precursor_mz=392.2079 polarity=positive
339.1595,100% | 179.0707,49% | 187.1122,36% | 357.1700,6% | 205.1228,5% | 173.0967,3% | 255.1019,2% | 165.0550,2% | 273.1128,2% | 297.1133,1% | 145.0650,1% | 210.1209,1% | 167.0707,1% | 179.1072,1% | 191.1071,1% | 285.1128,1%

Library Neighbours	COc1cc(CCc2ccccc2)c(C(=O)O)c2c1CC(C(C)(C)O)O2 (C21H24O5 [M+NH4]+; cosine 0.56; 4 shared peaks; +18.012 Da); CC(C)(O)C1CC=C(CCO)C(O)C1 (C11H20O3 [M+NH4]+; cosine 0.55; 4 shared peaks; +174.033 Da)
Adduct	[M+NH4]+
Candidate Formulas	C12H20F2N10O2 (+0.5 ppm), C13H24FN8O2P (-0.8 ppm), C14H24ClFN8O (-1.3 ppm), C21H26O6 (+3.0 ppm), C20H27N2O3P (-5.0 ppm); 41 CHNOPSFCl formulas within 5 ppm
Formula	C21H26O6
Class	Phenylpropanoids and polyketides > Stilbenes
Groups	alcohol, methoxy, benzene ring
Smiles	COc1cc(CCc2ccc(OCC(O)C(C)(C)O)cc2)cc2c1OCO2
Instrument	Orbitrap ID-X
Collision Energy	NCE 20%
